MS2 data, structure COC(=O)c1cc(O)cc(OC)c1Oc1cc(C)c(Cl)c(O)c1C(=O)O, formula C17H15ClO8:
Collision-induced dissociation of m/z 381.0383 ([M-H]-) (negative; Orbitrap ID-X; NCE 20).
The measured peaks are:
182.9848 100
305.0206 37
